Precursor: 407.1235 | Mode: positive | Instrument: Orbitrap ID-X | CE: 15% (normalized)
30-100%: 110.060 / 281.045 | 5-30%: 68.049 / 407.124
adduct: [M+H]+
candidate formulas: C20H20F2N2O3S (-0.1 ppm), C10H16ClF5N10 (-1.4 ppm), C13H27ClN2O8S (-3.5 ppm); 98 CHNOPSFCl formulas within 5 ppm
formula: C20H20F2N2O3S
fragments: 281.045 C14H11F2O2S+, 110.060 C6H8NO+, 68.049 C4H6N+
smiles: Cc1noc(C)c1CNC(c1cccc(S(C)(=O)=O)c1)c1cc(F)ccc1F
